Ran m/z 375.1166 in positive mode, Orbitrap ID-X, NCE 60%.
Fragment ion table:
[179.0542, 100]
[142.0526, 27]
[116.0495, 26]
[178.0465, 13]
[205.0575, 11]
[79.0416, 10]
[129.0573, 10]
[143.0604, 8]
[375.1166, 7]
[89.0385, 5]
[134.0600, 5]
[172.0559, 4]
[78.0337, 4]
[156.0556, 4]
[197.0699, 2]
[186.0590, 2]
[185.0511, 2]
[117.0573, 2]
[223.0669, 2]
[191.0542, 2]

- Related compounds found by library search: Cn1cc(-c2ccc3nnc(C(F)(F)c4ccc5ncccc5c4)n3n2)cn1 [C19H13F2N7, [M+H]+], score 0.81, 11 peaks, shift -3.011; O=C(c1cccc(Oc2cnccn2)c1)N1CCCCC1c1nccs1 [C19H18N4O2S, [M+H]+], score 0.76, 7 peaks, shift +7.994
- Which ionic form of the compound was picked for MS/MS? [M+H]+
- What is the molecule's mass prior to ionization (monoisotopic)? 374.1092
- MolecularFormula: C20H12F2N6
- Structure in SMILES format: FC(F)(c1ccc2ncccc2c1)c1nnc2ccc(-c3ccncc3)nn12
